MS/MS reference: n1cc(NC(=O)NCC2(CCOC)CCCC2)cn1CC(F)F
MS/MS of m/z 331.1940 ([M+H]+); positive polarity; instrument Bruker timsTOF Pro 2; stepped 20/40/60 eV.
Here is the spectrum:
m/z  rel. int.
67.054  16
79.054  3
81.045  2
81.070  7
92.031  3
101.051  3
107.086  3
109.101  30
111.036  3
121.057  4
126.128  14
146.053  3
148.069  100
152.107  67
154.041  3
174.048  41
184.134  8
191.075  5
299.168  33
331.195  17
CCS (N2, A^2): 175.2
